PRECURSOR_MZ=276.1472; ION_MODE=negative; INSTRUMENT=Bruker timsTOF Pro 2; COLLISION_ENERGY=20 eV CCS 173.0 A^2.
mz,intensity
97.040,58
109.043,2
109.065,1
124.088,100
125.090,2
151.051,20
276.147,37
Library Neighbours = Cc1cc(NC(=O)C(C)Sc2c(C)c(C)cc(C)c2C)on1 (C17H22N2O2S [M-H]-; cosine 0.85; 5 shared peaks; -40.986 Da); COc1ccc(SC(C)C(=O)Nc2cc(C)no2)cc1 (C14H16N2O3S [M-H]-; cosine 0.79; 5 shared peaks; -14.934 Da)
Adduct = [M-H]-
Neutral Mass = 277.1539
Formula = C13H19N5O2
Smiles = C(CC(=O)Nc1cc(C)on1)n1nc(CC)nc1CC
